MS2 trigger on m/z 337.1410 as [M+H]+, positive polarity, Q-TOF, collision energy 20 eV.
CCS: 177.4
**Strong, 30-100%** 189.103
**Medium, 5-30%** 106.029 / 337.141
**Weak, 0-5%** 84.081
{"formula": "C17H16N6O2", "fragments": "189.103 C11H13N2O+, 106.029 C6H4NO+", "diagnostic_ions": "84.081 = tetrahydropyridinium (piperidine type)", "smiles": "O=C(c1cccnc1)N1CCCCC1c1nc(-c2ncccn2)no1", "name": "2-{5-[1-(pyridine-3-carbonyl)piperidin-2-yl]-1,2,4-oxadiazol-3-yl}pyrimidine"}
